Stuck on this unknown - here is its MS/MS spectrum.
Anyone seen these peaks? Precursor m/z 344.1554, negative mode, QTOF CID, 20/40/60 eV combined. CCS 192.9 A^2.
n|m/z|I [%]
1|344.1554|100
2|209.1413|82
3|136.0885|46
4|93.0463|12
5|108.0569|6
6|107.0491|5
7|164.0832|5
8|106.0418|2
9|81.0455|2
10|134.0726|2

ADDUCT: [M-H]-
NEUTRAL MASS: 345.1623
PRECURSOR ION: C17H22N5OS-
FRAGMENTS: 136.0885 C7H10N3-, 107.0491 C7H7O-, 93.0463 C5H5N2-
FORMULA: C17H23N5OS
RDBE: 9
GROUPS: amide; tertiary amine; benzene ring; piperidine
SMILES: c1(-c2ccccc2)nsc(NC2CCN(CC(=O)N(C)C)CC2)n1
